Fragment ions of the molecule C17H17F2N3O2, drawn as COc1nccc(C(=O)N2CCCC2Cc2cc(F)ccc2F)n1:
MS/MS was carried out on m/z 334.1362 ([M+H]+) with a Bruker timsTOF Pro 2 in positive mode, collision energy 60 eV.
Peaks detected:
```
• (127.036; 100) = C7H5F2+
• (109.040; 48)
• (133.046; 15)
• (153.052; 12) = C9H7F2+
• (82.053; 10) = C4H6N2+
• (81.045; 10) = C4H5N2+
• (111.056; 8) = C5H7N2O+
• (151.037; 8) = C9H5F2+
• (95.025; 7)
• (82.029; 6)
• (101.020; 6)
• (107.030; 5)
```
